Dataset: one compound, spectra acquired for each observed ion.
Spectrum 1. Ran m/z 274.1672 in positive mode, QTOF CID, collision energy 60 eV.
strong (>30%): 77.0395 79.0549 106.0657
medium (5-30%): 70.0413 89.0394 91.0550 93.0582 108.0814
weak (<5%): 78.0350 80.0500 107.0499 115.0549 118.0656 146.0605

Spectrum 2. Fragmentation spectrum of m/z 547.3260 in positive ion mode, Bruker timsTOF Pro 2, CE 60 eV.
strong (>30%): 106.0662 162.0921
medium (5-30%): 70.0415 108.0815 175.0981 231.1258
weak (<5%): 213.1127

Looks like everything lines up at 273.1599 from 274.1672 as [M+H]+; 273.1594 from 547.3260 as [2M+H]+ neutral.
1. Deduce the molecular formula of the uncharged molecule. C14H19N5O
2. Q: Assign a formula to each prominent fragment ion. from the [M+H]+ precursor, 108.0814 C7H10N+; 106.0657 C7H8N+; 91.0550 C7H7+; 79.0549 C6H7+; 77.0395 C6H5+
3. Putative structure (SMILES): CC(N)C(C)C(=O)Nc1cccc(Cn2cncn2)c1
